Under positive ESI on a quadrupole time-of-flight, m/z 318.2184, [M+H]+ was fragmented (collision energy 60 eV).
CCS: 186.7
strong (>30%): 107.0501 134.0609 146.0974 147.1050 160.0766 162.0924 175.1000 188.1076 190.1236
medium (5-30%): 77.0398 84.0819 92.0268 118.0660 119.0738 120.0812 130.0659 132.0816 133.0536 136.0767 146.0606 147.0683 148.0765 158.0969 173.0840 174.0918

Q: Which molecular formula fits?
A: C18H27N3O2
Q: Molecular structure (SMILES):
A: C1CCC(NC(=O)NC(C)(C)C=C)CN1c1cccc(OC)c1
